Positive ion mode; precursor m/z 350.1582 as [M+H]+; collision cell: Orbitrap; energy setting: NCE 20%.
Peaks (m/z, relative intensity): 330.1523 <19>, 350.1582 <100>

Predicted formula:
C17H18F3N5
Key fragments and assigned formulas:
330.1523 C17H18F2N5+
Identify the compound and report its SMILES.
n1cc(N2CC3CN(c4nccc(C)n4)CC3C2)ccc1C(F)(F)F
